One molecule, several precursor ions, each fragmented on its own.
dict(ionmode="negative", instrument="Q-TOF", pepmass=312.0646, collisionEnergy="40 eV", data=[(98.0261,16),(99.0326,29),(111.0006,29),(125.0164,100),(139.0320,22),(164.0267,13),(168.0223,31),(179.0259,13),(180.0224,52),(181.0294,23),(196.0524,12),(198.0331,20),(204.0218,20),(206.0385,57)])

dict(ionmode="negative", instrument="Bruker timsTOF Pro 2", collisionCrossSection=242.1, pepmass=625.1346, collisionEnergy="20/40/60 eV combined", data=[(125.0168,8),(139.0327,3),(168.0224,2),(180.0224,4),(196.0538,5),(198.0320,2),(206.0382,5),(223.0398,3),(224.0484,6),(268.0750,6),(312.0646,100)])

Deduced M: 313.0719 from 312.0646 as [M-H]-; 313.0709 from 625.1346 as [2M-H]-.
formula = C14H16ClNO5
fragments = from the [M-H]- precursor, 206.0385 C11H9ClNO-; 180.0224 C9H7ClNO-; 168.0223 C8H7ClNO-; 125.0164 C7H6Cl-; 111.0006 C6H4Cl-
smiles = O=C(O)CN(Cc1ccc(Cl)cc1)C(=O)C1COCCO1
